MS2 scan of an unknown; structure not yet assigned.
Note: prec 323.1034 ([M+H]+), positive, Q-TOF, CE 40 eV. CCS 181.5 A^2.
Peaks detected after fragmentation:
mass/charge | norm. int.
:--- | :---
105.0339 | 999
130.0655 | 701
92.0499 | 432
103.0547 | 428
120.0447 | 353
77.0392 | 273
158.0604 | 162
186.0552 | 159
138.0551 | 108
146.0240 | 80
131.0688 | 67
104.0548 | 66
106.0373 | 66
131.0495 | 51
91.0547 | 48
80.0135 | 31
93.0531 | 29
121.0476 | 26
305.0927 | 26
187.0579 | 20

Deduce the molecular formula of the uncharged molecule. C18H14N2O4. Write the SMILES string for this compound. O=C(Cc1cc(-c2ccccc2)on1)Nc1cccc(C(=O)O)c1.
